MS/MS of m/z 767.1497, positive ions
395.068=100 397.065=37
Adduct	[2M+Na]+
Formula	C18H14ClFN4O2
Fragments	395.068 C18H14ClFN4NaO2+
Instrument	Bruker timsTOF Pro 2
Collision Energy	stepped 20/40/60 eV
Ccs	271.1
